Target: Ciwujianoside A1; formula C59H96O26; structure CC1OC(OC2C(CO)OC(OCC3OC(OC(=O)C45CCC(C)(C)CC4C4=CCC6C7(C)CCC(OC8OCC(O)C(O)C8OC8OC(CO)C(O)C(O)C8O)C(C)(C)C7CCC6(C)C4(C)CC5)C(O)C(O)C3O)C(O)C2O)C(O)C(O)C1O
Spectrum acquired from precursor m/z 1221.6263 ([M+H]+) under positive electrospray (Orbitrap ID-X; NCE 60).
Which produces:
TALL at m/z 71.049 [C4H7O+] / 85.028 [C4H5O2+].
MEDIUM at m/z 69.033 [C4H5O+] / 73.028 [C3H5O2+] / 83.049 [C5H7O+] / 95.085 / 97.028 [C5H5O2+].
